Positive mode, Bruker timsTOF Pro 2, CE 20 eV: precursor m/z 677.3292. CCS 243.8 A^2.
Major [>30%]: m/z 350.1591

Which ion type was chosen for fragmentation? [2M+Na]+. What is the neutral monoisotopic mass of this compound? 327.1695. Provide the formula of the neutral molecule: C17H21N5O2.
